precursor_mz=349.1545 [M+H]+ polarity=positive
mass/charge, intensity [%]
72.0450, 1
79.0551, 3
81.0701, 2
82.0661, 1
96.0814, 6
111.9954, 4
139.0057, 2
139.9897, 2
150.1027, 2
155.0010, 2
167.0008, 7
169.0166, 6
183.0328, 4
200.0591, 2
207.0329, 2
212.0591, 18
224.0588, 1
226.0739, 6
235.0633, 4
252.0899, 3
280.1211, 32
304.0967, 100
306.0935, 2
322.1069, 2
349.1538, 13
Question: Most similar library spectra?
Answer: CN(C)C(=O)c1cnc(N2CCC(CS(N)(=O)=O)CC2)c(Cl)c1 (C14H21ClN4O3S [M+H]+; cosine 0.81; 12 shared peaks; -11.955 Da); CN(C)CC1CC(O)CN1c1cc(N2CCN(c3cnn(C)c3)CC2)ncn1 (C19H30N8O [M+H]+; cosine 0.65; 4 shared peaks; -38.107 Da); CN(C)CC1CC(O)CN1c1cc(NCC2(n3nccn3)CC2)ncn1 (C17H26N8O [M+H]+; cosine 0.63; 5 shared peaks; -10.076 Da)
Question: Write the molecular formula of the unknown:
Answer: C16H21ClN6O
Question: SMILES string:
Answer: CN(C)C(=O)c1cnc(N2CCC(Cn3cncn3)CC2)c(Cl)c1
Question: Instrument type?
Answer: Bruker timsTOF Pro 2
Question: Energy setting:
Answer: 20/40/60 eV combined
Question: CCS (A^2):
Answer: 173.8
